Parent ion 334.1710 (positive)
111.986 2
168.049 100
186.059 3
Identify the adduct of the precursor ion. [M+H]+. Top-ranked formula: C16H23N5OS. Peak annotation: 168.049 C8H10NOS+. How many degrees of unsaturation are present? 8. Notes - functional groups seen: amide, piperidine, thiazole. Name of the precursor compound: 1-(2-tert-butyl-1,3-thiazole-4-carbonyl)-4-[(1H-1,2,4-triazol-1-yl)methyl]piperidine. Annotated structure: CC(C)(C)c1nc(C(=O)N2CCC(Cn3cncn3)CC2)cs1. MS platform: Bruker timsTOF Pro 2. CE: 40 eV.
